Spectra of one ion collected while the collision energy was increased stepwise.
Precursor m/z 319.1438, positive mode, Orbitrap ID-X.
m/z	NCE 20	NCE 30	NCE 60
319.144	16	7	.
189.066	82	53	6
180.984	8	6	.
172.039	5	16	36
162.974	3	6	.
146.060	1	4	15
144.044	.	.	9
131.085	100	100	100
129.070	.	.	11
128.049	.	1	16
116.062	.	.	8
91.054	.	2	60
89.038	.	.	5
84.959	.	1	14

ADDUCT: [M+H]+
FORMULA: C20H18N2O2
SMILES: CC1Cc2ccccc2C1NC(=O)c1c[nH]c(=O)c2ccccc12
